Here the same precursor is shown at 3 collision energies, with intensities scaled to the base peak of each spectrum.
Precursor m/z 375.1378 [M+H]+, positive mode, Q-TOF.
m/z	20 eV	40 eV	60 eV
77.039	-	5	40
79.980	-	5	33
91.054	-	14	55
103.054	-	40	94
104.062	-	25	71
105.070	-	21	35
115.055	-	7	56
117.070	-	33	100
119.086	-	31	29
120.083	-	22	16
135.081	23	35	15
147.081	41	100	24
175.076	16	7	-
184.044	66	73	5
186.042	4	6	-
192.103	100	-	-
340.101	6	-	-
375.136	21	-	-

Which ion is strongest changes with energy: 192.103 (C11H14NO2+) at the low end, 117.070 (C9H9+) at the high end.
Assign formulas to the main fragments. 192.103 C11H14NO2+, 184.044 C8H10NO2S+, 175.076 C11H11O2+, 147.081 C10H11O+, 135.081 C9H11O+, 119.086 C9H11+, 117.070 C9H9+, 115.055 C9H7+. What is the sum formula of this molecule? C19H22N2O4S. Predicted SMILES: CC(NC(=O)COc1ccc2c(c1)CCC2)c1cccc(S(N)(=O)=O)c1.
